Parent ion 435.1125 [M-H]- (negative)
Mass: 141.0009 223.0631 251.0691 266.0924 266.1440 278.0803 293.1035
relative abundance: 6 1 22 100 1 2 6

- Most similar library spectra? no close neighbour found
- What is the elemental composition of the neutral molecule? C22H20N4O4S
- SMILES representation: COc1ccc(-c2cc3nc4c(c(=O)n3[nH]2)CN(S(=O)(=O)c2ccccc2)CC4)cc1
- Instrument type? Orbitrap ID-X
- CE: NCE 45
